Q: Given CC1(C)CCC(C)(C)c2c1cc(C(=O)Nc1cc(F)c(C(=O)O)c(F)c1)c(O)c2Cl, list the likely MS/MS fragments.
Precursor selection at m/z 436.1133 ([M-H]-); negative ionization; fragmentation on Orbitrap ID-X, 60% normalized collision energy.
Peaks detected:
128.0312 100 C6H4F2N-
372.1159 36 C21H20ClFNO2-
88.0188 13
108.0250 10 C6H3FN-
354.1052 10 C21H18ClFNO-
172.0211 8 C7H4F2NO2-
392.1222 5 C21H21ClF2NO2-
342.0686 5
362.0749 4 C22H14ClFNO-
326.0984 4
352.1093 3 C21H19ClNO2-
262.0994 3 C15H17ClNO-
376.0908 3 C20H17ClF2NO2-
356.0851 2 C20H16ClFNO2-
